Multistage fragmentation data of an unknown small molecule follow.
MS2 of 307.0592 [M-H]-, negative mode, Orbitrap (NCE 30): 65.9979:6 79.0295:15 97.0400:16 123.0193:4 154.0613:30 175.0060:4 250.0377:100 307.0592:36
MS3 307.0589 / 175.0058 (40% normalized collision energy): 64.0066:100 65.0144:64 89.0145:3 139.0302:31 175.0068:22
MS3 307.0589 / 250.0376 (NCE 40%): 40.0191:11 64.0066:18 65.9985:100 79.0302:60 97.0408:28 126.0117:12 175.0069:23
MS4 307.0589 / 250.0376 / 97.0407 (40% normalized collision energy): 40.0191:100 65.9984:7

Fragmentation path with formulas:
C13H12ClN4O3-, minus C2H3NO gives C11H9ClN3O2-, minus C7H4ClNO gives C4H5N2O-
1. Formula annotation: C13H13ClN4O3
2. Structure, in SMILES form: Cn1c(NC(=O)Nc2cccc(Cl)c2)cc(=O)n(C)c1=O
